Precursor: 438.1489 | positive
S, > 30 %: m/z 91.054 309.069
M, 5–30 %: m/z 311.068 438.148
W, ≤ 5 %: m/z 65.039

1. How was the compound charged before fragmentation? [M+H]+
2. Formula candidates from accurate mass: C23H23N3O4S (+1.6 ppm), C15H33ClNO7PS (+2.8 ppm), C21H20FN7OS (-4.1 ppm), C25H21F2NO4 (-5.1 ppm); 210 CHNOPSFCl formulas within 10 ppm
3. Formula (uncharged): C23H23N3O4S
4. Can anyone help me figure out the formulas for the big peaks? 309.069 C17H13N2O2S+; 91.054 C7H7+
5. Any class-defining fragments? 91.054 = benzyl/tropylium
6. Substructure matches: carboxylic acid; amide; thioether; benzene ring; piperidine; pyrimidine
7. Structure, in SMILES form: N1(C(=O)CSc2nc3ccccc3c(=O)n2Cc2ccccc2)CCC(C(=O)O)CC1
8. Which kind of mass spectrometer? Bruker timsTOF Pro 2
9. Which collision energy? 20/40/60 eV combined
10. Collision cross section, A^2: 203.5
